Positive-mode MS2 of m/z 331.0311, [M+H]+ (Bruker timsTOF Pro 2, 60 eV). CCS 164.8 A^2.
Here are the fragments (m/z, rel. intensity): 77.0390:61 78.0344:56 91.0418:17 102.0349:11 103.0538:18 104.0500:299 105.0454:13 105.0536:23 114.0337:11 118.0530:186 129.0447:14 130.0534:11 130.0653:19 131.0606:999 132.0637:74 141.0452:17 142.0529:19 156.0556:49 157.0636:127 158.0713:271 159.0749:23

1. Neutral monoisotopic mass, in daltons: 330.0229
2. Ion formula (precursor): C13H12BrN6+
3. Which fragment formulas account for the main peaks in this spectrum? 158.0713 C9H8N3+, 157.0636 C9H7N3+, 156.0556 C9H6N3+, 78.0344 C5H4N+, 77.0390 C6H5+
4. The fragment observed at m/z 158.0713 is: C9H8N3+
5. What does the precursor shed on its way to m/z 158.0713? C4H4BrN3
6. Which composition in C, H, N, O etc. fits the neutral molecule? C13H11BrN6
7. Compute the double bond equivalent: 11
8. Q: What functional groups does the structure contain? aniline nitrogen, pyridine, pyrazole, pyrimidine, aryl bromide
9. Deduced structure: c1(-n2cccn2)ncccc1CNc1ncncc1Br
